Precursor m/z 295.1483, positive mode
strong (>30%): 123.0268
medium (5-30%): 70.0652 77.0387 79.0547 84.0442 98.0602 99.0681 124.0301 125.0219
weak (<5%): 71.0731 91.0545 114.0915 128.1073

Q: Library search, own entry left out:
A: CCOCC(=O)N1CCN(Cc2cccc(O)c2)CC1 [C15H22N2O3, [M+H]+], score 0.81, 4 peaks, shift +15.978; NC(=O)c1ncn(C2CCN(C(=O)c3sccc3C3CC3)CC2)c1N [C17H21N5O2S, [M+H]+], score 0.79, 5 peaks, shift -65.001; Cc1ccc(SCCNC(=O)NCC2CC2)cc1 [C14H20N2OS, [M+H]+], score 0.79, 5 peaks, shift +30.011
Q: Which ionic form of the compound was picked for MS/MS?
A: [M+H]+
Q: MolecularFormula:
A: C15H22N2O2S
Q: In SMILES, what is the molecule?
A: CC(CNC(=O)CSc1ccccc1)N1CCOCC1
Q: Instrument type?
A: Bruker timsTOF Pro 2
Q: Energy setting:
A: 60 eV
Q: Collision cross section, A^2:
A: 164.9
